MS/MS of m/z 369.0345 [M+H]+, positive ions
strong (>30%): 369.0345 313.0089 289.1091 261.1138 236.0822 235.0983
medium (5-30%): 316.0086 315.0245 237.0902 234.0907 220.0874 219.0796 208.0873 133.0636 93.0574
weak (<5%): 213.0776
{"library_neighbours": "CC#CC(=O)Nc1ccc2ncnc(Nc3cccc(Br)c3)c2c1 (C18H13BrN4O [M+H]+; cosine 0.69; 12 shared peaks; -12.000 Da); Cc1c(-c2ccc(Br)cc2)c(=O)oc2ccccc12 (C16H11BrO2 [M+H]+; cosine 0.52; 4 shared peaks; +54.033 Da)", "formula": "C17H13BrN4O", "class": "Organoheterocyclic compounds > Diazanaphthalenes > Benzodiazines", "np_class": "Alkaloids > Anthranilic acid alkaloids > Acridone alkaloids", "smiles": "C=CC(=O)Nc1ccc2ncnc(Nc3cccc(Br)c3)c2c1", "reported_from": "Homo sapiens", "instrument": "Orbitrap ID-X", "collision_energy": "NCE 20/60 merged"}
